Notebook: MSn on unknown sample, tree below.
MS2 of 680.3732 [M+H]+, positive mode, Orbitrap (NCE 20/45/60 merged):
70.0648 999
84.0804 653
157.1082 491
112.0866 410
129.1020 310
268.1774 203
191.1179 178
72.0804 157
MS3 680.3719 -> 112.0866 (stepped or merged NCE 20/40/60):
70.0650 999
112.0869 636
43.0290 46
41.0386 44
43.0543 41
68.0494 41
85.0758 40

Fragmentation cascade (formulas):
C30H50N9O9+ -(C25H40N6O9)-> C5H10N3+
{"formula": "C30H49N9O9", "class": "Amino acids, peptides, and analogues", "smiles": "CC(C)C(NC(=O)C(CC(=O)O)NC(=O)C(CCCCN)NC(=O)C(N)CCCN=C(N)N)C(=O)NC(Cc1ccc(O)cc1)C(=O)O", "name": "Thymopentin"}
